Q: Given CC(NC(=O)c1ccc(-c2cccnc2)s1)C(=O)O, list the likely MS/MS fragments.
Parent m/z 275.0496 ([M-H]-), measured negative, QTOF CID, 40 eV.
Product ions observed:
mz,intensity
160.0232,100
173.0305,18
186.0378,12
187.0465,7
188.0537,4
197.0724,11
Collision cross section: 169.6
